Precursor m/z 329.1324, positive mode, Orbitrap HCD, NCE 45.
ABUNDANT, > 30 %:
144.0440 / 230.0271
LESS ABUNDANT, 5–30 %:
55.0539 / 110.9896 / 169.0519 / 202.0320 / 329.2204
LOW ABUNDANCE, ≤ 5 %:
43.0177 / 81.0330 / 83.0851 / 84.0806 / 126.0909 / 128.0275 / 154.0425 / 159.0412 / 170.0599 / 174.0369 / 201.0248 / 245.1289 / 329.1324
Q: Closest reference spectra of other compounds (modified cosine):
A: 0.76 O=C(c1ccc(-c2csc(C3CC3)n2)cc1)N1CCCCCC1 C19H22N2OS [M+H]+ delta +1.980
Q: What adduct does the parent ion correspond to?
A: [M+H]+
Q: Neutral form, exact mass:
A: 328.1245
Q: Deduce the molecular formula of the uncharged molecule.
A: C18H20N2O2S
Q: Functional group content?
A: amide; benzene ring; piperidine; thiophene
Q: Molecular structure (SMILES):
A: CC1CCN(C(=O)c2cccc(NC(=O)c3cccs3)c2)CC1
